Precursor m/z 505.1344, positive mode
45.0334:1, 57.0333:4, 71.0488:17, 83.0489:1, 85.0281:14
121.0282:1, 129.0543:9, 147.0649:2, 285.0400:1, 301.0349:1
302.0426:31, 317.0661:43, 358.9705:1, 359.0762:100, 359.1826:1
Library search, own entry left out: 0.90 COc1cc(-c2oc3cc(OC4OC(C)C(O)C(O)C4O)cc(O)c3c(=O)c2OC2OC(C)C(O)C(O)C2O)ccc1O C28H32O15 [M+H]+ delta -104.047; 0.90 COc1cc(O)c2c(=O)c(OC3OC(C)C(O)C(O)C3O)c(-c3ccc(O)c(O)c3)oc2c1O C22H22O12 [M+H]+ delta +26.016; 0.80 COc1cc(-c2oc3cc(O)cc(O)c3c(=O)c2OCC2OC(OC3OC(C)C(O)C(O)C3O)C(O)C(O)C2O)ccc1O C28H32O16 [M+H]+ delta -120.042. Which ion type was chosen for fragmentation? [M+H]+. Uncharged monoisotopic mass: 504.1268. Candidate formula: C24H24O12. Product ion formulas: 359.0762 C18H15O8+; 317.0661 C16H13O7+; 302.0426 C15H10O7+. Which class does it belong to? Flavonoid glycosides. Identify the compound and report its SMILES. COc1cc(O)c2c(=O)c(OC3OC(C)C(O)C(O)C3O)c(-c3ccc(O)cc3)oc2c1OC(C)=O. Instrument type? Orbitrap ID-X. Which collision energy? stepped or merged NCE 15/20/60.
